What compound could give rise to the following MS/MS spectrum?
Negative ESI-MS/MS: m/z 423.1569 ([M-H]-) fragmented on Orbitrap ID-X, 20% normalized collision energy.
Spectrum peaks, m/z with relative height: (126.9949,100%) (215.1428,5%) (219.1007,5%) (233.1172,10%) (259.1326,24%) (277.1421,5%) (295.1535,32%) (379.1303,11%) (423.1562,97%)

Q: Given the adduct [M-H]-, what is the neutral mass? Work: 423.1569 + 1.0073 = 424.1642 Da.
98 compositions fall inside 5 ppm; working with C22H29ClO6 (-2.6 ppm; RDBE 8).
Subformula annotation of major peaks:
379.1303 C20H24ClO5-, loss of C2H4O
295.1535 C16H23O5-, loss of C6H5ClO
277.1421 C16H21O4-, loss of C6H7ClO2
259.1326 C16H19O3-, loss of C6H9ClO3
233.1172 C14H17O3-, loss of C8H11ClO3
219.1007 C13H15O3-, loss of C9H13ClO3
215.1428 C15H19O-, loss of C7H9ClO5
126.9949 C6H4ClO-, loss of C16H24O5
Candidate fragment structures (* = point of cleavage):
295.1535 *CC(O)C=CC1C(O)CC(O)C1CC=CCCCC(=O)O
277.1421 *CC1C(O)CC(O)C1C=CC(O)COc1cccc(*)c1
126.9949 *Oc1cccc(Cl)c1
The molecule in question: cloprostenol (C22H29ClO6), SMILES O=C(O)CCCC=CCC1C(O)CC(O)C1C=CC(O)COc1cccc(Cl)c1.
